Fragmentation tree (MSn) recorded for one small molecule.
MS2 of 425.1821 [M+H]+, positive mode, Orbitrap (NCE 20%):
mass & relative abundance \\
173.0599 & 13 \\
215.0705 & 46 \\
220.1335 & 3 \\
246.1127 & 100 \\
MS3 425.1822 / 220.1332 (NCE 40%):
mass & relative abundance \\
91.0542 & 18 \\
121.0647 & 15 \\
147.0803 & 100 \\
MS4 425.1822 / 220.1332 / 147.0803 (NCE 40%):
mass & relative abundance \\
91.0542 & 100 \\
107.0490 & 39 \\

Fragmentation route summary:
C22H25N4O5+, minus C9H7N3O3 gives C13H18NO2+, minus C3H7NO gives C10H11O+
What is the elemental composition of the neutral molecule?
C22H24N4O5
Elucidated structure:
COc1ccc(C2C(C(=O)Nc3cccc(C(=O)NC(N)=O)c3)CCC(=O)N2C)cc1
